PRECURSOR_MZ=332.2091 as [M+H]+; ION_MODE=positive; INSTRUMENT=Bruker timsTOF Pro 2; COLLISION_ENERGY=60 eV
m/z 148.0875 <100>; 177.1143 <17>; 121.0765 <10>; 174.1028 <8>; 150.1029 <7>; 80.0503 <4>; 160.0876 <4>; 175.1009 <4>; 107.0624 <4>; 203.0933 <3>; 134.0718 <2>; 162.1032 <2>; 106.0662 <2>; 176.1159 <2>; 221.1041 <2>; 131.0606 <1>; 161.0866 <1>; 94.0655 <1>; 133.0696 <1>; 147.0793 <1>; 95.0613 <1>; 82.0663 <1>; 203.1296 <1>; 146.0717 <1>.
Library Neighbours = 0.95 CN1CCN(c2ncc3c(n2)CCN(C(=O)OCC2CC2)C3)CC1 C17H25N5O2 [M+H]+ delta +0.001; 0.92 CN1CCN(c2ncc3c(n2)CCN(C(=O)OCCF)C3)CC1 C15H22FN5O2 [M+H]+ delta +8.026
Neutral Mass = 331.2008
Candidate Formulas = C17H25N5O2 (+3.0 ppm), C17H33NOS2 (+4.4 ppm), C14H29N5O2S (-7.2 ppm); 16 CHNOPSFCl formulas within 10 ppm
Formula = C17H25N5O2
Rdbe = 8
Name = cyclobutyl 2-(4-methylpiperazin-1-yl)-5H,6H,7H,8H-pyrido[4,3-d]pyrimidine-6-carboxylate
Smiles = CN1CCN(c2ncc3c(n2)CCN(C(=O)OC2CCC2)C3)CC1
